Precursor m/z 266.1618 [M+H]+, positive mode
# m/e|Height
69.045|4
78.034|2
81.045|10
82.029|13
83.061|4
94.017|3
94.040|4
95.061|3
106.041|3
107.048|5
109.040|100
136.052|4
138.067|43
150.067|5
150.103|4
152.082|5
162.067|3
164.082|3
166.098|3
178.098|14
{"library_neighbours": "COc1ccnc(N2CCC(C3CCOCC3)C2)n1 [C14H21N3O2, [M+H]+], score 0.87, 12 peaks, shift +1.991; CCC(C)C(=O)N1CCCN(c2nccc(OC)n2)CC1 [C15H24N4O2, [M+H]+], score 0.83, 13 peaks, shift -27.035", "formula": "C12H19N5O2", "fragments": "178.098 C9H12N3O+; 138.067 C6H8N3O+; 109.040 C5H5N2O+", "smiles": "COc1ccnc(N2CCCN(CC(N)=O)CC2)n1", "name": "2-[4-(4-methoxypyrimidin-2-yl)-1,4-diazepan-1-yl]acetamide", "instrument": "Bruker timsTOF Pro 2", "collision_energy": "60 eV", "ccs": "154.5"}
